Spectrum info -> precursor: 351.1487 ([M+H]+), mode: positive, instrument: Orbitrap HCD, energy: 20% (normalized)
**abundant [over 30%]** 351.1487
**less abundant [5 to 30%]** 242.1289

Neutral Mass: 350.1413
Formula: C16H22N4O3S
Fragments: 242.1289 C14H16N3O+
Smiles: CN(C1CCCN(c2nc3ccccc3c(=O)n2C)C1)S(C)(=O)=O
